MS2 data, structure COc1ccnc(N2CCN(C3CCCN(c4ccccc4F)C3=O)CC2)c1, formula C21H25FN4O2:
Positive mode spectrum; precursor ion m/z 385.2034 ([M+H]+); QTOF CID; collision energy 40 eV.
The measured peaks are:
108.0449 | 30 = C6H6NO+
151.0872 | 999
164.0874 | 313 = C10H11FN+
177.1027 | 325 = C10H13N2O+
205.1142 | 33 = C12H14FN2+
235.1245 | 33 = C13H16FN2O+
Collision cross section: 189.2
